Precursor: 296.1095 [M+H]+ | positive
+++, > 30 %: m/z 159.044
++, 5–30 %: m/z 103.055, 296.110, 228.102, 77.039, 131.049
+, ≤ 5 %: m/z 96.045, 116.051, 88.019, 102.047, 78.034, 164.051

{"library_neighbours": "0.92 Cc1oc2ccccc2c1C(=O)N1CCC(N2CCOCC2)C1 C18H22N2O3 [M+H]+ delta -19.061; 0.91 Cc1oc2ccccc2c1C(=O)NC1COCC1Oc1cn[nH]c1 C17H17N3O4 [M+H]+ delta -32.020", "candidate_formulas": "C15H15F2NO3 (+0.8 ppm), C12H22ClNO3S (+4.5 ppm), C18H14FNO2 (+4.6 ppm), C9H17F4NO5 (-7.0 ppm); 32 CHNOPSFCl formulas within 10 ppm", "formula": "C15H15F2NO3", "fragments": "228.102 C14H14NO2+, 159.044 C10H7O2+, 131.049 C9H7O+, 103.055 C8H7+, 77.039 C6H5+", "groups": "amide, benzene ring, pyrrolidine, furan", "smiles": "Cc1oc2ccccc2c1C(=O)N1CCC(OC(F)F)C1", "instrument": "Bruker timsTOF Pro 2", "collision_energy": "20/40/60 eV combined", "ccs": "163.0"}
